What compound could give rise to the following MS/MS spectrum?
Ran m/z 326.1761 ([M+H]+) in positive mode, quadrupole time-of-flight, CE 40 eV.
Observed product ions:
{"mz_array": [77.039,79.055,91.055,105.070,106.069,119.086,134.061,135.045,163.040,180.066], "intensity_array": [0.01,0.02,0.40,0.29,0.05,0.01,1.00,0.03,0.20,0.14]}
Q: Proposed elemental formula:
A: C20H23NO3
Q: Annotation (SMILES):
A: Cc1ccccc1CC(C)(C)NC(=O)c1cccc(CC(=O)O)c1
Q: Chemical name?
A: 2-(3-{[2-methyl-1-(2-methylphenyl)propan-2-yl]carbamoyl}phenyl)acetic acid
